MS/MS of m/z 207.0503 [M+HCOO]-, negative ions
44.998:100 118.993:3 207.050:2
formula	C6H10O5
class	Oxepanes
smiles	OC1C(O)C(O)C2OC2C1O
name	conduritol b epoxide
instrument	Orbitrap ID-X, MSn scans merged into one pseudo-MS2
collision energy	stepped or merged NCE 15/20/40/60
